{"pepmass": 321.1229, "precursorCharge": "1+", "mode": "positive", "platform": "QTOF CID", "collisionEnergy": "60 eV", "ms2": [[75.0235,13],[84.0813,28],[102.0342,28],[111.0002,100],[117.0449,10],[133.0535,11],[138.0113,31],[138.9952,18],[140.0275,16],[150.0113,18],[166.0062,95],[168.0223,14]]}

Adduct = [M+H]+
Neutral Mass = 320.1152
Candidate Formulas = C15H20F3O2P (+1.0 ppm), C14H17ClN6O (+1.2 ppm), C17H15F3N2O (+6.2 ppm), C14H22ClFN2OS (+9.6 ppm); 59 CHNOPSFCl formulas within 10 ppm
Formula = C14H17ClN6O
Fragments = 166.0062 C8H5ClNO+, 150.0113 C8H5ClN+, 138.0113 C7H5ClN+, 111.0002 C6H4Cl+, 102.0342 C7H4N+
Smiles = Cn1nnnc1CNc1ccc(Cl)cc1C(=O)N1CCCC1
Name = 4-chloro-N-[(1-methyl-1H-1,2,3,4-tetrazol-5-yl)methyl]-2-(pyrrolidine-1-carbonyl)aniline
